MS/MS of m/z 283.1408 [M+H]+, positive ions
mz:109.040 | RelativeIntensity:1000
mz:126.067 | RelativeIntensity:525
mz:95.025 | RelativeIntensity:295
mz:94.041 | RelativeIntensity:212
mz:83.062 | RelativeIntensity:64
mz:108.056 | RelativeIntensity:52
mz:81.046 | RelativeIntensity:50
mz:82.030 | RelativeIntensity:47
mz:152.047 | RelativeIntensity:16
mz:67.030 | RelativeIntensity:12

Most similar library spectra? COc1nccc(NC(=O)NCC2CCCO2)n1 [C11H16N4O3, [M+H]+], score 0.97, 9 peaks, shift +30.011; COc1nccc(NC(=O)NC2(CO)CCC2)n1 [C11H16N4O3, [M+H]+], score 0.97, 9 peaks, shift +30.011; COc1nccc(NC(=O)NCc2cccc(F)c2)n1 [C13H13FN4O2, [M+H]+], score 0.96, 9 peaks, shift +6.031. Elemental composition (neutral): C12H18N4O4. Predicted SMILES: COc1nccc(NC(=O)NCC2(O)CCOCC2)n1. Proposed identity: 1-[(4-hydroxyoxan-4-yl)methyl]-3-(2-methoxypyrimidin-4-yl)urea. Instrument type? Bruker timsTOF Pro 2. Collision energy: 60 eV. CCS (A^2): 167.8.
